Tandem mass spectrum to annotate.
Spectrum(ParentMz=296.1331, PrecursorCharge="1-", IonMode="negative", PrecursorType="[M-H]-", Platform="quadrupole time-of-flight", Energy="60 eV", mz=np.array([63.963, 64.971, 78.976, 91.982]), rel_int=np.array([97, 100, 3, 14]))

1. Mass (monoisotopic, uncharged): 297.1399
2. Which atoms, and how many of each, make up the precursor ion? C15H22NO3S-
3. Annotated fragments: 91.982 CH2NO2S-, 64.971 HO2S-, 63.963 O2S-
4. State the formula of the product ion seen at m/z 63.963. O2S-
5. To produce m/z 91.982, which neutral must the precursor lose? C14H20O
6. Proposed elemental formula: C15H23NO3S
7. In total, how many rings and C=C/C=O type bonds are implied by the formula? 5
8. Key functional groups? alcohol; sulfonamide; benzene ring
9. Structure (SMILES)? O=S(=O)(Cc1ccccc1)NCC1(CCO)CCCC1
